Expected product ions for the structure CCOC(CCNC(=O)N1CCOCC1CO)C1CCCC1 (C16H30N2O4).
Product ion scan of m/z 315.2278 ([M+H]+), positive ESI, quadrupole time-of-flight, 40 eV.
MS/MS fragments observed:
strong (>30%): 118.087 144.067 100.076
medium (5-30%): 70.066 109.102 67.055
weak (<5%): 114.056 82.066 72.081 152.107
